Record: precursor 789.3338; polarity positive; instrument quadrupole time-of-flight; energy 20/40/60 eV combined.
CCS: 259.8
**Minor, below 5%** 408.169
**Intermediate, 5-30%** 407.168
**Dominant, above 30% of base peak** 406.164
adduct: [2M+Na]+
neutral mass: 383.1733
formula: C22H25NO5
